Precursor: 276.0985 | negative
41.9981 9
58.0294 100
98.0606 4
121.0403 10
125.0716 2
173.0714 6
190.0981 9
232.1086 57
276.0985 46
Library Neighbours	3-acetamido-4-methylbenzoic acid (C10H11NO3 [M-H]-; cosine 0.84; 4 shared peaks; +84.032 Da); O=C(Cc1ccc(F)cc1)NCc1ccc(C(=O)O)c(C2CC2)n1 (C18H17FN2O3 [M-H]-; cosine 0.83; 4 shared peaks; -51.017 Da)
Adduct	[M-H]-
Neutral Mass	277.1063
Formula	C13H15N3O4
Fragments	232.1086 C12H14N3O2-; 190.0981 C10H12N3O-; 121.0403 C6H5N2O-; 58.0294 C2H4NO-; 41.9981 CNO-
Rdbe	8
Smiles	CC(=O)NC1CCN(C(=O)c2ccc(C(=O)O)nc2)C1
Instrument	Orbitrap ID-X
Collision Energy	NCE 20%
